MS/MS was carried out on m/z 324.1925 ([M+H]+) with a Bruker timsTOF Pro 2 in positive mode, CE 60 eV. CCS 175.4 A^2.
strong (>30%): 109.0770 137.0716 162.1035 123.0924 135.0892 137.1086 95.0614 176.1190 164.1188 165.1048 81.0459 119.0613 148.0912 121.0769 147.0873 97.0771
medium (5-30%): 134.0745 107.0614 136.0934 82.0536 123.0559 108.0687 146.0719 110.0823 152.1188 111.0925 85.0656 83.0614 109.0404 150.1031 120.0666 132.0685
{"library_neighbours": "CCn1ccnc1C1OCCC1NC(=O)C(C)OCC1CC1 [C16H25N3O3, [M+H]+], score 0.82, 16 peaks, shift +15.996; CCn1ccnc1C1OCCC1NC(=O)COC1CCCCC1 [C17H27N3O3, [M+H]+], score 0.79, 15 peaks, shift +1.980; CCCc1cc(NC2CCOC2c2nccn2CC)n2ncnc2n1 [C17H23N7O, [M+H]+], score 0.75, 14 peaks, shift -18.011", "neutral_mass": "323.1845", "candidate_formulas": "C17H21N7 (-1.9 ppm), C16H25N3O4 (+2.2 ppm), C15H30ClNO4 (-3.4 ppm), C11H26ClN7O2 (+4.9 ppm); 23 CHNOPSFCl formulas within 10 ppm", "formula": "C16H25N3O4", "smiles": "CCn1ccnc1C1OCCC1NC(=O)COCC1CCCO1"}
